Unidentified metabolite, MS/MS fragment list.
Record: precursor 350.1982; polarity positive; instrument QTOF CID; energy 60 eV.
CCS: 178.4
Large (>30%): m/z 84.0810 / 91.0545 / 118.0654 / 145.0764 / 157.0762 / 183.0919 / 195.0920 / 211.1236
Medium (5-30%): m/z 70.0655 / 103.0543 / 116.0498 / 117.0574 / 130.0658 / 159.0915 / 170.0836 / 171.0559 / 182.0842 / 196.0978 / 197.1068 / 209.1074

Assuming [M+H]+, what neutral mass results? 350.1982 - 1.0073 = 349.1909 Da.
Entry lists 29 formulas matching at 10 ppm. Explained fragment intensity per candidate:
C17H24FN5O2 -1.4 ppm, 89%
C20H23N5O +1.9 ppm, 97%
C18H28N3O2P -2.8 ppm, 89%
C17H27N5OS -7.8 ppm, 89%
C20H23N5O was retained as the molecular formula: +1.9 ppm, RDBE 12, best fragment agreement.
Fragment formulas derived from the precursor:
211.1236 C14H15N2+, loss of C6H9N3O
195.0920 C13H11N2+, loss of C7H13N3O
183.0919 C12H11N2+, loss of C8H13N3O
182.0842 C12H10N2+, loss of C8H14N3O
159.0915 C10H11N2+, loss of C10H13N3O
157.0762 C10H9N2+, loss of C10H15N3O
145.0764 C9H9N2+, loss of C11H15N3O
118.0654 C8H8N+, loss of C12H16N4O
84.0810 C5H10N+, loss of C15H14N4O; tetrahydropyridinium (piperidine type)
So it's O=C(CCn1ccnc1)N1CCCCC1c1nc(-c2ccccc2)c[nH]1, which fits C20H23N5O.
